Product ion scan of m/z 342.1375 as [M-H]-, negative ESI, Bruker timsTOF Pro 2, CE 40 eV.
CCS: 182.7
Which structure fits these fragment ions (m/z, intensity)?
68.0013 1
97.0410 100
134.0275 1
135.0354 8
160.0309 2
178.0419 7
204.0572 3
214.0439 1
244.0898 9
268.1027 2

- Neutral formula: C17H18FN5O2
- Output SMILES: CCc1nc(C2CCCCN2C(=O)c2cc(F)cc3[nH]cnc23)no1
- Structure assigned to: 4-[2-(5-ethyl-1,2,4-oxadiazol-3-yl)piperidine-1-carbonyl]-6-fluoro-1H-1,3-benzodiazole
